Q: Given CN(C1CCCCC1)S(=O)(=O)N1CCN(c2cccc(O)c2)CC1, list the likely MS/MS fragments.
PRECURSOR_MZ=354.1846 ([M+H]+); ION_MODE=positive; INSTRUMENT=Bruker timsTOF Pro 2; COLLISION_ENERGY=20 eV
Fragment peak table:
strong (>30%): 354.185 [C17H28N3O3S+] 241.065 [C10H13N2O3S+] 179.118 [C10H15N2O+] 177.103 [C10H13N2O+]
medium (5-30%): 243.062
weak (<5%): 272.107 [C11H18N3O3S+]
